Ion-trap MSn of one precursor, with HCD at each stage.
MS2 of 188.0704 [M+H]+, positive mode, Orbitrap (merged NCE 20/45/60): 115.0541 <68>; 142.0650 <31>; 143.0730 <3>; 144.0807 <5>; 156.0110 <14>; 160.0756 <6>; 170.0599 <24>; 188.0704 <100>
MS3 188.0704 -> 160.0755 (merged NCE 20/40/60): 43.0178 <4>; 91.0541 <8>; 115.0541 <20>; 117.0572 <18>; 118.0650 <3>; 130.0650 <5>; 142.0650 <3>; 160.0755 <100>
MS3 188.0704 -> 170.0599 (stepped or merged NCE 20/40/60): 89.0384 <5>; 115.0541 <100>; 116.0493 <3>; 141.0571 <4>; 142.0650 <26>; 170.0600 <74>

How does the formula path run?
C11H10NO2+ -(CO)-> C10H10NO+
C11H10NO2+ -(H2O)-> C11H8NO+
1. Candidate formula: C11H9NO2
2. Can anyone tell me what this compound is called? 4-methylquinoline-3-carboxylic acid
3. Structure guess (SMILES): c12ccccc1ncc(C(=O)O)c2C
